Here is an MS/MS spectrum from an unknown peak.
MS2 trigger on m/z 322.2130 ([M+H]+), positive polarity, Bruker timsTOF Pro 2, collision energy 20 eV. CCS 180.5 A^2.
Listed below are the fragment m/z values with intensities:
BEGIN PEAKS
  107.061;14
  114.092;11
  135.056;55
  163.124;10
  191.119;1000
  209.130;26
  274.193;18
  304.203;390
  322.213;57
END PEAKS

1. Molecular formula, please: C17H27N3O3
2. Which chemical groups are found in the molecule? amide, alcohol, pyrazole
3. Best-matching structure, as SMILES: C1COCCC1(O)CNC(=O)c1cnn(C(C)CC)c1C1CC1
4. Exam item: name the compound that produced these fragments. 1-(butan-2-yl)-5-cyclopropyl-N-[(4-hydroxyoxan-4-yl)methyl]-1H-pyrazole-4-carboxamide
